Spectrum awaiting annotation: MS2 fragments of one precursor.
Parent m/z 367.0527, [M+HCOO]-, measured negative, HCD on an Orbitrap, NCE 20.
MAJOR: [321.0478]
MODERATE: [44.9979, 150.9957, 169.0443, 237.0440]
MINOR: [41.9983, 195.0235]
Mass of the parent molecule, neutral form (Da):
322.0543
Annotate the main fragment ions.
321.0478 C15H14ClN2O2S-, 237.0440 C11H10ClN2O2-, 169.0443 C7H9N2OS-, 150.9957 C8H4ClO-, 41.9983 CNO-
Deduce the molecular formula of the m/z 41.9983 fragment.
CNO-
Losses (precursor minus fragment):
CH2O2 (formic acid from the adduct) to 321.0478
Key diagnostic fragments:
41.9983 = cyanate
Anyone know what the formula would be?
C15H15ClN2O2S
Does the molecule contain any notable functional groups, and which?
amide; benzene ring; thiophene; aryl chloride
Give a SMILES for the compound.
O=C(Cc1ccc(Cl)cc1)NCCNC(=O)c1cccs1
